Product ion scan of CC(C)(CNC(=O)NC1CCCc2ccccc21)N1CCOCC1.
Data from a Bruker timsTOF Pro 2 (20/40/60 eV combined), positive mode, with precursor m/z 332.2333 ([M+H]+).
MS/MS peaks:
72.0809 40
88.0758 10
91.0544 20
115.0870 55
116.0624 5
129.0701 4
131.0861 67
142.1233 2
159.1501 4
185.1292 13
245.1655 21
332.2338 100
CCS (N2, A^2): 182.1
